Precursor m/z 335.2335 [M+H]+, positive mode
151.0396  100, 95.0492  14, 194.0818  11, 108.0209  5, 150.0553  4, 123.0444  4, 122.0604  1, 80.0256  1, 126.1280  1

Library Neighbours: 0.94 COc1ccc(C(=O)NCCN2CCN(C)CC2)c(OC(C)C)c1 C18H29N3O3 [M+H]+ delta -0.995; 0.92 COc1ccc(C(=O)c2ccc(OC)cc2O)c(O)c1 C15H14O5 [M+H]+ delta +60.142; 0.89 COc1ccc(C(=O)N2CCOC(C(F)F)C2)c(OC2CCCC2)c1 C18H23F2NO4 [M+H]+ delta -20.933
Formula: C19H30N2O3
Fragments: 194.0818 C10H12NO3+; 151.0396 C8H7O3+; 150.0553 C8H8NO2+; 123.0444 C7H7O2+; 95.0492 C6H7O+
Smiles: C1CCCC(C)N1CCNC(=O)c1ccc(OC)cc1OC(C)C
Name: 4-methoxy-N-[2-(2-methylpiperidin-1-yl)ethyl]-2-(propan-2-yloxy)benzamide
Instrument: Bruker timsTOF Pro 2
Collision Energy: 60 eV
Ccs: 185.4
